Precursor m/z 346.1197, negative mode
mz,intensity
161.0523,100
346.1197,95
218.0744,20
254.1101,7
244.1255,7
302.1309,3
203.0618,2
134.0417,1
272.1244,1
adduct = [M-H]-
formula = C17H18FN3O4
fragments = 254.1101 C15H13FN3-, 244.1255 C14H15FN3-, 218.0744 C11H9FN3O-, 161.0523 C9H6FN2-
smiles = O=C(O)CN(C(=O)c1ccn(-c2cccc(F)c2)n1)C1CCOCC1
instrument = Bruker timsTOF Pro 2
collision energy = 20 eV
ccs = 196.2
